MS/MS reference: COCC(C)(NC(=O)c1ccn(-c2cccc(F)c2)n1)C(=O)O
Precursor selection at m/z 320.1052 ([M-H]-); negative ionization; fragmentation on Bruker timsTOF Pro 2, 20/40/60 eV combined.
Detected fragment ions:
      mass   Relative
=====================
   90.0355          7
  109.0408          6
  110.0420         46
  134.0417         14
  161.0527         84
  244.0896        100
  320.1067         25
Collision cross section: 182.0
